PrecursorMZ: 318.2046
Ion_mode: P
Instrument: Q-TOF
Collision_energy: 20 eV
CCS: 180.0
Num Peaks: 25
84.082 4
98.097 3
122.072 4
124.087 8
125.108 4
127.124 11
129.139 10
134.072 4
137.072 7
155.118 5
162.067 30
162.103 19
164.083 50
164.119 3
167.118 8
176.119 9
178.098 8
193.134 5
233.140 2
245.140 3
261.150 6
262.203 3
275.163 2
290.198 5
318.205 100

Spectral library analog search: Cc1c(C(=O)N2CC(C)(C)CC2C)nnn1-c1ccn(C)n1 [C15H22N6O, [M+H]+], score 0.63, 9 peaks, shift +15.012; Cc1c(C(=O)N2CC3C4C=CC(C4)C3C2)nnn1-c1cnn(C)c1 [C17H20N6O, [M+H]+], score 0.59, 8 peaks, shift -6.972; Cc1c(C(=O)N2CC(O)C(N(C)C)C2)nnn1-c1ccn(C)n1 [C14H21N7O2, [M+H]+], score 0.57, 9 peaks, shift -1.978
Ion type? [M+H]+
What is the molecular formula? C15H23N7O
Major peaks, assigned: 178.098 C9H12N3O+; 164.083 C8H10N3O+; 162.067 C8H8N3O+; 129.139 C7H17N2+; 127.124 C7H15N2+
Loss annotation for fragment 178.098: C6H12N4
Name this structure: 4-ethyl-2-methyl-1-[5-methyl-1-(1-methyl-1H-pyrazol-4-yl)-1H-1,2,3-triazole-4-carbonyl]piperazine
Report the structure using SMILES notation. C(C)N1CCN(C(=O)c2nnn(-c3cnn(C)c3)c2C)C(C)C1
